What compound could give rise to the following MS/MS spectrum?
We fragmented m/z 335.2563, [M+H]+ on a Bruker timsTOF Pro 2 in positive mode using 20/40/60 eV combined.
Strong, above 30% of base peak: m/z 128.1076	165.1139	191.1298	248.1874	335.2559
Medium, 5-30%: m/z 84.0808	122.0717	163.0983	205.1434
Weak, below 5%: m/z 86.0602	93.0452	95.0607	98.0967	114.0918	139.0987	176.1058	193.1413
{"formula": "C17H30N6O", "groups": "tertiary amine; piperazine; morpholine; pyrimidine", "smiles": "CC(CN1CCOCC1)N1CCN(c2ccnc(N(C)C)n2)CC1"}
